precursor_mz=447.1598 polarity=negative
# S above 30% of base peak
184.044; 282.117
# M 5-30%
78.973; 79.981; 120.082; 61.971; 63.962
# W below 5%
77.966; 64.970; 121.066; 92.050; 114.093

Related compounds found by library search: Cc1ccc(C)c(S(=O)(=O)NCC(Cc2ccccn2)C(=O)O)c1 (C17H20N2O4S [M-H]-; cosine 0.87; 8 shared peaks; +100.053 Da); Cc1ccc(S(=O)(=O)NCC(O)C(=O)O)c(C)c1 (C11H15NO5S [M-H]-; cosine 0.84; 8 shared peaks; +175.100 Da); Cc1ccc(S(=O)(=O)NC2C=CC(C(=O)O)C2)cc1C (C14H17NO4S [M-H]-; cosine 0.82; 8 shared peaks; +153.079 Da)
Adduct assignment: [M+HCOO]-
Calculate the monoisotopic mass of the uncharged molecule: 402.1613
Assigned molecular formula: C21H26N2O4S
Suggested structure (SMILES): Cc1ccc(C)c(S(=O)(=O)NC2CCCC(OC(=O)Nc3ccccc3)C2)c1
Instrument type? Orbitrap ID-X, MSn scans merged into one pseudo-MS2
Energy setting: NCE 15/20/40/60 merged
